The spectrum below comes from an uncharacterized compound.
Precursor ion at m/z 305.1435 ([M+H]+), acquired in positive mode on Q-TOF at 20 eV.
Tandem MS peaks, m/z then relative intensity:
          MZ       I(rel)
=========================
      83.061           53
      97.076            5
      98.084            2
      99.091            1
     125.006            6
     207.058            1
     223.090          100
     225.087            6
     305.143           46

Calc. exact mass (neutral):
304.1358
Formula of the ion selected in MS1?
C15H21N4OS+
Fragment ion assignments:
223.090 C11H15N2OS+, 125.006 C6H5OS+, 97.076 C5H9N2+, 83.061 C4H7N2+
What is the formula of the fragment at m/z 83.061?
C4H7N2+
Seeing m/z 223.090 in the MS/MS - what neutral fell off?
C4H6N2
Assigned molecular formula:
C15H20N4OS
Double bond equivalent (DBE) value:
8
Substructure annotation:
amide, tertiary amine, piperazine, thiophene, imidazole
Compound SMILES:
Cc1ccc(C(=O)N2CCN(C)C(c3nccn3C)C2)s1
What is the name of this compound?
1-methyl-2-(1-methyl-1H-imidazol-2-yl)-4-(5-methylthiophene-2-carbonyl)piperazine
